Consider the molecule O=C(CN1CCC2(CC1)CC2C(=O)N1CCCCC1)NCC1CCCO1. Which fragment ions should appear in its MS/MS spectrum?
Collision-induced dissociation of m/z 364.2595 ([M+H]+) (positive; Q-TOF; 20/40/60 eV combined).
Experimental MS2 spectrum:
[364.2600|1000 "C20H34N3O3+" / 235.1809|245 "C14H23N2O+" / 206.1539|59 "C13H20NO+" / 194.1541|67 "C12H20NO+" / 178.0864|56 "C10H12NO2+" / 171.1133|57 "C8H15N2O2+" / 152.1073|106 "C9H14NO+" / 150.0919|257 "C9H12NO+" / 122.0967|51 "C8H12N+" / 121.0651|152 "C8H9O+" / 114.0917|104 "C6H12NO+" / 112.0759|93 "C6H10NO+" / 98.0966|74 "C6H12N+" / 86.0966|54 "C5H12N+"]
